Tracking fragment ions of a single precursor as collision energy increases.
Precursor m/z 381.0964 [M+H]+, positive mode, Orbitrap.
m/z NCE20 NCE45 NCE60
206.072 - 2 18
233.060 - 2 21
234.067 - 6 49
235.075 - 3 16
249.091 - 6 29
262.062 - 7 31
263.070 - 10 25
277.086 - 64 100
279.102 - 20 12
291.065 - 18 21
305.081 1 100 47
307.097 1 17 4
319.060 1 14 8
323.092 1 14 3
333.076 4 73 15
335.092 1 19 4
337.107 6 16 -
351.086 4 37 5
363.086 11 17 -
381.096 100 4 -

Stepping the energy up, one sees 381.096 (C21H17O7+) lose its lead to 277.086 (C18H13O3+).
Fragments	363.086 C21H15O6+, 351.086 C20H15O6+, 337.107 C20H17O5+, 335.092 C20H15O5+, 333.076 C20H13O5+, 323.092 C19H15O5+, 319.060 C19H11O5+, 307.097 C19H15O4+
Formula	C21H16O7
Np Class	Shikimates and Phenylpropanoids / Lignans / Arylnaphthalene and aryltetralin lignans
Smiles	c12cc(OC)c(OC)cc1c(O)c1c(c2-c2ccc3c(c2)OCO3)C(=O)OC1
Name	Diphyllin
Reported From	Cleistanthus collinus, Justicia procumbens and others
